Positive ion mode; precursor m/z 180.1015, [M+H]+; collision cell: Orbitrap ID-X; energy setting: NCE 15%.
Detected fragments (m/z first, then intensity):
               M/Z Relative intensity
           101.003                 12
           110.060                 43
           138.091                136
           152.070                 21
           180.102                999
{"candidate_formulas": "C10H13NO2 (-2.3 ppm), C5H14ClN5 (+2.5 ppm)", "formula": "C10H13NO2", "fragments": "138.091 C8H12NO+, 110.060 C6H8NO+", "class": "Anilides", "smiles": "c1cc(NC(C)=O)ccc1OCC", "name": "phenacetin"}
